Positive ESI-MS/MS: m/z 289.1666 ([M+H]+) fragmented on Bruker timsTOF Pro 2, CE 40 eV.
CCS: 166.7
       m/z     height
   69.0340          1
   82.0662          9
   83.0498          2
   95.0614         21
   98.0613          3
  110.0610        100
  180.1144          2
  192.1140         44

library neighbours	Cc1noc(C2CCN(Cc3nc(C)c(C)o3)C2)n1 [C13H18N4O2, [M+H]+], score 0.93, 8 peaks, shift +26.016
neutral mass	288.1586
candidate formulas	C12H21FN4O3 (-1.5 ppm), C15H20N4O2 (+2.4 ppm), C15H28OS2 (+4.0 ppm); 15 CHNOPSFCl formulas within 10 ppm
formula	C15H20N4O2
fragments	192.1140 C10H14N3O+, 110.0610 C6H8NO+, 98.0613 C5H8NO+, 95.0614 C5H7N2+, 82.0662 C5H8N+
smiles	Cc1nc(CN2CCC(c3nc(C4CC4)no3)C2)oc1C
